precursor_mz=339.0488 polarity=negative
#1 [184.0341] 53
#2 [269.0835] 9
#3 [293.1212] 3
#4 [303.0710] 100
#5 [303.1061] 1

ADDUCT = [M+Cl]-
FORMULA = C14H13FN4OS
PRECURSOR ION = C14H13ClFN4OS-
FRAGMENTS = 303.0710 C14H12FN4OS-
SMILES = O=C(NNC(=S)Nc1ccc(F)cc1)Nc1ccccc1
INSTRUMENT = Orbitrap ID-X
COLLISION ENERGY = NCE 15
